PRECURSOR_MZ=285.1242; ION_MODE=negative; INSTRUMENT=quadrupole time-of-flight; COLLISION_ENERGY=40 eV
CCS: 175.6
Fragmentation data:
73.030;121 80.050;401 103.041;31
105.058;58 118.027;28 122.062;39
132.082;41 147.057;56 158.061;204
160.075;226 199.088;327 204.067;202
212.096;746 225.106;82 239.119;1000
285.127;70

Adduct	[M-H]-
Neutral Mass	286.1317
Candidate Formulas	C16H18N2O3 (-0.9 ppm), C8H20ClFN6O2 (-1.9 ppm), C12H14N8O (+8.5 ppm); 30 CHNOPSFCl formulas within 10 ppm
Formula	C16H18N2O3
Fragments	239.119 C15H15N2O-; 212.096 C13H12N2O-; 199.088 C12H11N2O-; 158.061 C10H8NO-; 80.050 C5H6N-
Groups	carboxylic acid; amide; benzene ring
Smiles	CC(Cc1ccc(NC(=O)c2cccn2C)cc1)C(=O)O
Name	2-methyl-3-[4-(1-methyl-1H-pyrrole-2-amido)phenyl]propanoic acid
